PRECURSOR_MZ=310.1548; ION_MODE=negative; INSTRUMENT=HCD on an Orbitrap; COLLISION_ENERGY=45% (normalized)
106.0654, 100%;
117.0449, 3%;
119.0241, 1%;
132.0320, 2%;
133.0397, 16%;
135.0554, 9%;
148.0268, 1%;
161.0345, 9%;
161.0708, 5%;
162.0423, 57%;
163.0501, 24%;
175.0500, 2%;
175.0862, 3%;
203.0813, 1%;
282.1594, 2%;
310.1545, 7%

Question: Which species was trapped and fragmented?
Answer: [M-H]-
Question: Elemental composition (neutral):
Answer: C18H21N3O2
Question: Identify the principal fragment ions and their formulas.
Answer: 163.0501 C8H7N2O2-, 162.0423 C8H6N2O2-, 106.0654 C7H8N-
Question: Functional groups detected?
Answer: lactam; aniline nitrogen; benzene ring
Question: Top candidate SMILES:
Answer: CN(CCCNc1cccc2c1NC(=O)CO2)c1ccccc1
